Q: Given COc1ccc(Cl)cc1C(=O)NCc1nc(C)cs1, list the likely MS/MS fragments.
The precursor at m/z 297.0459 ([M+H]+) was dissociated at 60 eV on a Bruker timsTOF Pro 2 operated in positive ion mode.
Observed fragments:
125.987 999 C6H3ClO+
111.000 598 C6H4Cl+
169.006 174 C8H6ClO2+
153.982 164 C7H3ClO2+
75.023 163 C6H3+
97.992 145 C5H3Cl+
77.039 115 C6H5+
72.003 53
112.022 36 C5H6NS+
74.015 33 C6H2+
63.023 24
70.995 22
CCS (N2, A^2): 167.0
